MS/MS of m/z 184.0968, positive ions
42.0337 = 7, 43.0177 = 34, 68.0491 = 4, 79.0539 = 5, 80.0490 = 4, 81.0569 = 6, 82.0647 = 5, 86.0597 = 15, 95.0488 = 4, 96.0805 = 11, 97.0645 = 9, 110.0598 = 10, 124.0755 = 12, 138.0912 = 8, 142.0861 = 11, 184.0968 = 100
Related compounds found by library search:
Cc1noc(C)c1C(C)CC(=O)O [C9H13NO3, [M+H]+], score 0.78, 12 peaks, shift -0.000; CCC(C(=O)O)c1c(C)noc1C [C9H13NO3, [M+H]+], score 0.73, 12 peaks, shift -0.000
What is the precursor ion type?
[M+H]+
Mass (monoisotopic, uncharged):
183.0895
Candidate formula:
C9H13NO3
Annotate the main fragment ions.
142.0861 C7H12NO2+; 124.0755 C7H10NO+; 110.0598 C6H8NO+; 96.0805 C6H10N+; 43.0177 C2H3O+
Structure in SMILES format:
c1(C)noc(C)c1CC(C)C(=O)O
Which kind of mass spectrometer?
Orbitrap ID-X
CE:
merged NCE 20/30/60
